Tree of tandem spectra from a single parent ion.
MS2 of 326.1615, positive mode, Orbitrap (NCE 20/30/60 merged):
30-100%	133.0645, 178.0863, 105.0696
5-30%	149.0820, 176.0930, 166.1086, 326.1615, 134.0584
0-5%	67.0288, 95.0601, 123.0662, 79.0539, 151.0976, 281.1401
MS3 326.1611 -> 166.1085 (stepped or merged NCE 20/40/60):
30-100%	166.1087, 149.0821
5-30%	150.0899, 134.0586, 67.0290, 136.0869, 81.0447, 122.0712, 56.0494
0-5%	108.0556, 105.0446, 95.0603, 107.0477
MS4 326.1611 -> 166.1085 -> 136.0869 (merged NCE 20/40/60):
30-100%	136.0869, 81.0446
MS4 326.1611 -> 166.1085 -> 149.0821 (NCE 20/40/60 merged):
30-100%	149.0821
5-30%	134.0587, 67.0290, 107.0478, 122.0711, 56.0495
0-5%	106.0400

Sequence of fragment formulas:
C17H20N5O2+ -(C10H8O2)-> C7H12N5+ -(H2N2)-> C7H10N3+
C17H20N5O2+ -(C10H8O2)-> C7H12N5+ -(H3N)-> C7H9N4+
Q: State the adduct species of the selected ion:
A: [M+H]+
Q: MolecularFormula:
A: C17H19N5O2
Q: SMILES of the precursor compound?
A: c1(O)cccc2c1C(C(=O)Nc1[nH]nc3c1c(CC)nn3C)CC2
Q: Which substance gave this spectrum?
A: N-{4-ethyl-6-methyl-1H,6H-[1,2]diazolo[3,4-c]pyrazol-3-yl}-7-hydroxy-2,3-dihydro-1H-indene-1-carboxamide
